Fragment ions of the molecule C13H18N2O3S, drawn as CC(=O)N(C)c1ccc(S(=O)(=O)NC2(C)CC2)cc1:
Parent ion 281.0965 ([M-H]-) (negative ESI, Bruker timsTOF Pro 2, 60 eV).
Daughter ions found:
msms <- data.frame(Mz = c(148.0765, 133.0527, 118.0303, 134.0268, 118.0665, 160.0760, 63.9622),
  I = c(100, 59, 18, 10, 7, 6, 4),
  annotation = c("C9H10NO-", "C8H7NO-", NA, "C4H8NO2S-", "C8H8N-", NA, "O2S-"))
CCS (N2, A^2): 167.6
